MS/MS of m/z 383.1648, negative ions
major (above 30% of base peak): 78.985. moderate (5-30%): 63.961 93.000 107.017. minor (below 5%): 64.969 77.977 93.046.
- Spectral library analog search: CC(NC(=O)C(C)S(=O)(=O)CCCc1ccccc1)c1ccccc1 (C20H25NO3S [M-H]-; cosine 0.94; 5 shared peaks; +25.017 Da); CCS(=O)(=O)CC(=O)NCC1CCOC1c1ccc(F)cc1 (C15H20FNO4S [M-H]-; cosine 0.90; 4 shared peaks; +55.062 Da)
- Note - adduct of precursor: [M+HCOO]-
- Anyone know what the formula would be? C17H26N2O3S
- Formula, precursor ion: C18H27N2O5S-
- Product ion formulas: 107.017 C3H7O2S-; 93.000 C2H5O2S-; 78.985 CH3O2S-; 77.977 CH2O2S-; 63.961 O2S-
- Annotation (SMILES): CCS(=O)(=O)CCNC(=O)N1CCCC(c2ccccc2)CC1
- Molecule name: N-[2-(ethanesulfonyl)ethyl]-4-phenylazepane-1-carboxamide
- MS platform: Bruker timsTOF Pro 2
- Which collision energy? 60 eV
- CCS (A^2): 204.1
